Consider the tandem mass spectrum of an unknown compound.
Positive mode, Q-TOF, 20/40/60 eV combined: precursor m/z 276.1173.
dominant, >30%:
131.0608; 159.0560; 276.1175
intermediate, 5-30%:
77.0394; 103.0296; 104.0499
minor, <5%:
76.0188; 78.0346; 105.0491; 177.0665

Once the [M+H]+ adduct is accounted for, M = 276.1173 - 1.0073 = 275.1100 Da.
Within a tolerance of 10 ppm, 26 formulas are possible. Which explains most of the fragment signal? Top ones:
C14H17N3OS +2.9 ppm, 98%
C12H19FNO3P +5.0 ppm, 99%
C7H14FN9S +8.5 ppm, 100%
Equally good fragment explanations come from C14H17N3OS and C7H14FN9S. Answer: C14H17N3OS, with +2.9 ppm error and RDBE 8.
What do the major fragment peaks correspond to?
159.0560 C9H7N2O+, loss of C5H11NS
131.0608 C8H7N2+, loss of C6H11NOS
78.0346 C5H4N+, loss of C9H14N2OS
Note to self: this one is Cc1cccc2nc(C(=O)N3CCCSCC3)cn12, C14H17N3OS.
Heads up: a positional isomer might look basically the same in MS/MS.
